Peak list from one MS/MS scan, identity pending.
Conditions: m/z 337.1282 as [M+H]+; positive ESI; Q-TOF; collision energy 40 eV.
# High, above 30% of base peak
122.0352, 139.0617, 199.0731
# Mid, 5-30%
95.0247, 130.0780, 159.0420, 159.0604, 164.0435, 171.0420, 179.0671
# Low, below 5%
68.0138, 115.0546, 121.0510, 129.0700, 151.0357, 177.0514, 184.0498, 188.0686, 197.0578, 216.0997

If [M+H]+ is correct, the neutral compound is 337.1282 - 1.0073 = 336.1209 Da.
Taking C16H15F3N4O from the 68 candidates at 10 ppm (+3.4 ppm error, RDBE 10).
My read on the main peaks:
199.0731 C11H10F3+, loss of C5H6N4O
179.0671 C11H9F2+, loss of C5H7FN4O
171.0420 C9H6F3+, loss of C7H10N4O
159.0604 C11H8F+, loss of C5H8F2N4O
159.0420 C8H6F3+, loss of C8H10N4O
139.0617 C5H7N4O+, loss of C11H9F3
122.0352 C5H4N3O+, loss of C11H12F3N
The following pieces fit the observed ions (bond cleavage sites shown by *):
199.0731 *C1(c2cccc(C(F)(F)F)c2)CCC1
139.0617 *NC(=O)c1cncnc1N
122.0352 *C(=O)c1cncnc1N
These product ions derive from Nc1ncncc1C(=O)NC1(c2cccc(C(F)(F)F)c2)CCC1, molecular formula C16H15F3N4O.
